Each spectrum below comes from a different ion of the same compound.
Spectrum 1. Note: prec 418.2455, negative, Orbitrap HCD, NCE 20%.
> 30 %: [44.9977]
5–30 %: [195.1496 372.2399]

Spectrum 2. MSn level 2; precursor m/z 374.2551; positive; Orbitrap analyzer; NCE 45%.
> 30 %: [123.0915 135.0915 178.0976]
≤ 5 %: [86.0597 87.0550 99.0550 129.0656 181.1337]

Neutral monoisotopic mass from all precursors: 373.2473 from 418.2455 as [M+HCOO]-; 373.2478 from 374.2551 as [M+H]+.
Which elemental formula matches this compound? C20H31N5O2
Determine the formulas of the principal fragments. from the [M+HCOO]- precursor, 372.2399 C20H30N5O2-; 195.1496 C11H19N2O-
Translate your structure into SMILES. CC(=O)N1CCN(C(=O)NCc2cnc3n2CCCC3)CC12CCCCC2
